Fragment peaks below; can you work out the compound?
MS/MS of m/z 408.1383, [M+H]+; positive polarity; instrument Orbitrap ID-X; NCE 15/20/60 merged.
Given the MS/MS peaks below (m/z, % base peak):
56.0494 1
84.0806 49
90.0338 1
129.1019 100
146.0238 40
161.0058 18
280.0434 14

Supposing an [M+H]+ ion, M works out to 408.1383 - 1.0073 = 407.1310 Da.
Elemental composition C22H21N3O3S (+1.6 ppm, RDBE 14), picked from 80 formulas within 5 ppm.
Interpretation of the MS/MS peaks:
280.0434 C16H10NO2S+, loss of C6H12N2O
161.0058 C9H5OS+, loss of C13H17N3O2
146.0238 C8H4NO2+, loss of C14H18N2OS
129.1019 C6H13N2O+, loss of C16H9NO2S
84.0806 C5H10N+, loss of C17H12N2O3S
Record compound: ANA-12 [C22H21N3O3S] O=C(Nc1ccccc1C(=O)NC1CCCCNC1=O)c1cc2ccccc2s1
